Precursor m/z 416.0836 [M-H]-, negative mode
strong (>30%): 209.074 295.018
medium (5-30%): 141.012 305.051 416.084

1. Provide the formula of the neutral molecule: C20H20ClN3O3S
2. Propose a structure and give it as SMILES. CNC(=S)N(Cc1ccc(OC)cc1)C1CC(=O)N(c2ccc(Cl)cc2)C1=O
3. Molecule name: N-[1-(4-chlorophenyl)-2,5-dioxo-3-pyrrolidinyl]-N-(4-methoxybenzyl)-N'-methylthiourea
4. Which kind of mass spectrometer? Orbitrap ID-X
5. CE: 20% (normalized)
